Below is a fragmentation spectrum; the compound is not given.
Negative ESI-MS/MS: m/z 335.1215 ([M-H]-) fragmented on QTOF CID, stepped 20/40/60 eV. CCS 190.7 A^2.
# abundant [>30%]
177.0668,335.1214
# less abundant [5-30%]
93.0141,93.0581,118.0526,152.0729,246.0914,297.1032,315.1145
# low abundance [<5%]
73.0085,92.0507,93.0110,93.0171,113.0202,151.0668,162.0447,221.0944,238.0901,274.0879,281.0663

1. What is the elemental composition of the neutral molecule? C17H18F2N2O3
2. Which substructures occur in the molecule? ester, amide, methoxy, benzene ring, aryl fluoride
3. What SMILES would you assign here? Fc1ccc(C(C)NC(=O)c2[nH]c(C)c(C(=O)OC)c2C)c(F)c1
